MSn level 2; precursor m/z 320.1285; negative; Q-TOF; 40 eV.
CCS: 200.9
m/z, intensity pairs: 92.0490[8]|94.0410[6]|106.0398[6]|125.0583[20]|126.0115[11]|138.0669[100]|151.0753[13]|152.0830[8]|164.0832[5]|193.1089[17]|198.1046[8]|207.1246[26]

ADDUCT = [M-H]-
FORMULA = C15H20ClN5O
SMILES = COCc1n[nH]c(C2CCCCN2Cc2ccncc2Cl)n1
